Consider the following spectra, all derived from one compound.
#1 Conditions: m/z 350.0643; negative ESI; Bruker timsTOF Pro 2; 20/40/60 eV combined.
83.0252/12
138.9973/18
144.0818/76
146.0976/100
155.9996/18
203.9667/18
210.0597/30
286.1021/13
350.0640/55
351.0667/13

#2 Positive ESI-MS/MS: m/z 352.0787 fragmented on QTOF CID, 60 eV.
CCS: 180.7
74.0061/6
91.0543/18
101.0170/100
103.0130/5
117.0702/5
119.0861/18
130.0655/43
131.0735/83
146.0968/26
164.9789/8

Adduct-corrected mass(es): 351.0716 from 350.0643 as [M-H]-, 351.0714 from 352.0787 as [M+H]+.
Question: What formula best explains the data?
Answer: C15H17N3O3S2
Question: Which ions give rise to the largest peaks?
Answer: from the [M+H]+ precursor, 146.0968 C10H12N+, 131.0735 C9H9N+, 130.0655 C9H8N+, 119.0861 C9H11+, 101.0170 C3H5N2S+
Question: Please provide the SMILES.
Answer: CC(=O)Nc1ncc(S(=O)(=O)N2CCc3cc(C)c(C)cc32)s1
Question: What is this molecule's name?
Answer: N-{5-[(5,6-dimethyl-2,3-dihydro-1H-indol-1-yl)sulfonyl]-1,3-thiazol-2-yl}acetamide
